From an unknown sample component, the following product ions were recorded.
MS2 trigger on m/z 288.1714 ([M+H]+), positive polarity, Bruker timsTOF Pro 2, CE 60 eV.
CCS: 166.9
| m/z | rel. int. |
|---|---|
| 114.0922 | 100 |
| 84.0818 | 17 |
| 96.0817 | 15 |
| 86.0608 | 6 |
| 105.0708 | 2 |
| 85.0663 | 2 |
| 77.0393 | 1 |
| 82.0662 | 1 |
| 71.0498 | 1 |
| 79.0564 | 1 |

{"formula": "C16H21N3O2", "smiles": "Cc1ccccc1Cc1noc(CN2CCCC(O)C2)n1", "name": "1-({3-[(2-methylphenyl)methyl]-1,2,4-oxadiazol-5-yl}methyl)piperidin-3-ol"}
